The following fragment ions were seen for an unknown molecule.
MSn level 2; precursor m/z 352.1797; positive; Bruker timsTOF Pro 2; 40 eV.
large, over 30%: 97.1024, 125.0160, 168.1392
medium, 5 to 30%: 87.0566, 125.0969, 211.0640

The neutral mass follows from [M+H]+ as 352.1797 - 1.0073 = 351.1724 Da.
Of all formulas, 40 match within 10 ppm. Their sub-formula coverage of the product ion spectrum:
C16H25N5O2S -1.3 ppm, 100%
C13H23F2N5O4 +1.7 ppm, 100%
C18H26ClN3O2 +3.0 ppm, 100%
Candidates C18H26ClN3O2 and C16H25N5O2S share identical fragment coverage; final call C18H26ClN3O2 (+3.0 ppm, RDBE 7).
Fragment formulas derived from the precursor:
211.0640 C10H12ClN2O+, loss of C8H15NO
168.1392 C10H18NO+, loss of C8H9ClN2O
125.0969 C8H13O+, loss of C10H14ClN3O
125.0160 C7H6Cl+, loss of C11H21N3O2; chlorobenzyl
97.1024 C7H13+, loss of C11H14ClN3O2
87.0566 C3H7N2O+, loss of C15H20ClNO
Bond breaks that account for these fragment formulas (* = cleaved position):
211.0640 *CCNC(=O)NCc1ccc(Cl)cc1
168.1392 *CCNC(=O)CC1CCCCC1
125.0969 *C(=O)CC1CCCCC1
125.0160 *Cc1ccc(Cl)cc1
Result: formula C18H26ClN3O2, SMILES O=C(CC1CCCCC1)NCCNC(=O)NCc1ccc(Cl)cc1
